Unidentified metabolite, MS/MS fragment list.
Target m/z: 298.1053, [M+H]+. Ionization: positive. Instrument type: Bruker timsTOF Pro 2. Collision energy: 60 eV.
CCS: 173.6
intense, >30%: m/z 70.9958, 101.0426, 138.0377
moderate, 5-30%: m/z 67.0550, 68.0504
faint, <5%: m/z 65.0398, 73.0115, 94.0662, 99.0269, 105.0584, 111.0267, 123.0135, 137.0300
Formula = C13H19N3OS2
Smiles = O=C(NCc1csc(C2CC2)n1)NC1CCCSC1
Name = 3-[(2-cyclopropyl-1,3-thiazol-4-yl)methyl]-1-(thian-3-yl)urea
